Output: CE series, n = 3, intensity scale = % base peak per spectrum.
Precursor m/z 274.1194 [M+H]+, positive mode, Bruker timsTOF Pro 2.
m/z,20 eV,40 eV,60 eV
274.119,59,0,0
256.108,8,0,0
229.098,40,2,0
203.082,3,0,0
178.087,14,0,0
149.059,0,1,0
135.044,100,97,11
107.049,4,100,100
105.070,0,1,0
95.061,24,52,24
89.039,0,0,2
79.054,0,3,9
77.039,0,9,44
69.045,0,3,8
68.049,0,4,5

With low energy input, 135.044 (C8H7O2+) is the prominent product ion; with high energy input, 107.049 (C7H7O+) is.
Formula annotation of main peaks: 178.087 C10H12NO2+, 135.044 C8H7O2+, 107.049 C7H7O+, 95.061 C5H7N2+, 77.039 C6H5+
Molecular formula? C14H15N3O3
Give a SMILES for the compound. CC(C(=O)NCc1ccc(C(=O)O)cc1)n1cccn1
